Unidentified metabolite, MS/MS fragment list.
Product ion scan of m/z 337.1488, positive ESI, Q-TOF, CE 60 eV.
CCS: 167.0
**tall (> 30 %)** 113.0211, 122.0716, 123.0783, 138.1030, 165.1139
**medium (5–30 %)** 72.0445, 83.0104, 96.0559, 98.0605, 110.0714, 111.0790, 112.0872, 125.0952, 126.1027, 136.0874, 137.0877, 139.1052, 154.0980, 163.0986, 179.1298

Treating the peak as [M+H]+ leaves a neutral of 337.1488 - 1.0073 = 336.1415 Da.
Taking C13H19F3N4O3 from the 54 candidates at 10 ppm (+1.8 ppm error, RDBE 5).
Main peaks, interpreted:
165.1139 C8H13N4+, loss of C5H7F3O3
154.0980 C7H12N3O+, loss of C6H8F3NO2
138.1030 C7H12N3+, loss of C6H8F3NO3
122.0716 C6H8N3+, loss of C7H12F3NO3
113.0211 C3H4F3O+, loss of C10H16N4O2
96.0559 C4H6N3+, loss of C9H14F3NO3
83.0104 C2H2F3+, loss of C11H18N4O3
Our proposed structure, CC(C)c1n[nH]c(C2CN(C(=O)COCC(F)(F)F)CCO2)n1, matches the formula C13H19F3N4O3.
